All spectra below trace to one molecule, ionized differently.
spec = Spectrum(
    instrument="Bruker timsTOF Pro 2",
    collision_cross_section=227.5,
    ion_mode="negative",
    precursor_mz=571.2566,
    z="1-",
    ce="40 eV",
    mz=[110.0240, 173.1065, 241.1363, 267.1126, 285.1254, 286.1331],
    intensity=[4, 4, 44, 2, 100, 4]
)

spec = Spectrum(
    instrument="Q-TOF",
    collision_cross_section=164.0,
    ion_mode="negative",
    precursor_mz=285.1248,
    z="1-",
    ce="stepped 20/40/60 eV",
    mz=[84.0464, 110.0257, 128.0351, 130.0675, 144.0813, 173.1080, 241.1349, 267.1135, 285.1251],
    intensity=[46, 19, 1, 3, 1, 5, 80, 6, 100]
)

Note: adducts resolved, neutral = 286.1319 from 571.2566 as [2M-H]-, 286.1321 from 285.1248 as [M-H]-.
1. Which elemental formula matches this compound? C16H18N2O3
2. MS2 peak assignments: from the [2M-H]- precursor, 285.1254 C16H17N2O3-, 241.1363 C15H17N2O-, 173.1065 C11H13N2-, 110.0240 C5H4NO2-
3. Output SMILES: Cc1cccc2[nH]cc(CCNC(=O)C3CC3C(=O)O)c12
